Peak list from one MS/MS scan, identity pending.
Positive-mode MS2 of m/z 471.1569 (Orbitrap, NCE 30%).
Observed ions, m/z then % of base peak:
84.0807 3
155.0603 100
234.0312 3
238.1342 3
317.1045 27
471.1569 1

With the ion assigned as [M+H]+, the free molecule has mass 471.1569 - 1.0073 = 470.1496.
Elemental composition C23H21F3N6S (-0.9 ppm, RDBE 15), picked from 174 formulas within 5 ppm.
Major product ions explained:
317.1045 C13H16F3N4S+, loss of C10H6N2
155.0603 C10H7N2+, loss of C13H15F3N4S
Substructure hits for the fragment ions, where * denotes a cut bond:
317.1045 *N1CCC(Nc2ncnc3sc(CC(F)(F)F)cc23)CC1
155.0603 *Cc1ccc2[nH]c(C#N)cc2c1
Formula C23H21F3N6S - structure C1CN(Cc2ccc3[nH]c(C#N)cc3c2)CCC1Nc1ncnc2sc(CC(F)(F)F)cc12.
